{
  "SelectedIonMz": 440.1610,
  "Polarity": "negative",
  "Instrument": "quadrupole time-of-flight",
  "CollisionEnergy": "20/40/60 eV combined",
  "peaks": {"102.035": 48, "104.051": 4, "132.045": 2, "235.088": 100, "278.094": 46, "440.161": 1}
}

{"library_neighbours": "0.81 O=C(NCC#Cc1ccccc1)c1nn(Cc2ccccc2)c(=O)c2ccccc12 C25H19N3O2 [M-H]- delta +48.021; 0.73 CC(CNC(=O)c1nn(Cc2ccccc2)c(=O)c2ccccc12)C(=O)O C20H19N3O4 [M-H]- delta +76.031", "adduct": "[M-H]-", "formula": "C26H23N3O4", "precursor_ion": "C26H22N3O4-", "fragments": "278.094 C16H12N3O2-; 235.088 C15H11N2O-", "rdbe": "17", "smiles": "Cc1ccc(C(CNC(=O)c2nn(Cc3ccccc3)c(=O)c3ccccc23)C(=O)O)cc1"}
